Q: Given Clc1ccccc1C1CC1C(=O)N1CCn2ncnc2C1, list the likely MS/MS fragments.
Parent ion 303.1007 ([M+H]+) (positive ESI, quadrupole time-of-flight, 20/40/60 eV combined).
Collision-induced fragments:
mz:109.0530 | ab:2 / mz:115.0546 | ab:24 | annotation:C9H7+ / mz:116.0621 | ab:19 | annotation:C9H8+ / mz:123.0666 | ab:3 | annotation:C5H7N4+ / mz:125.0157 | ab:10 | annotation:C7H6Cl+ / mz:125.0827 | ab:6 | annotation:C5H9N4+ / mz:143.0492 | ab:4 | annotation:C10H7O+ / mz:144.0573 | ab:64 / mz:151.0314 | ab:4 | annotation:C9H8Cl+ / mz:151.0617 | ab:4 | annotation:C6H7N4O+ / mz:161.0156 | ab:5 | annotation:C10H6Cl+ / mz:179.0263 | ab:8 | annotation:C10H8ClO+ / mz:234.0688 | ab:6 | annotation:C13H13ClNO+ / mz:303.1012 | ab:100 | annotation:C15H16ClN4O+
Collision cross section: 169.1
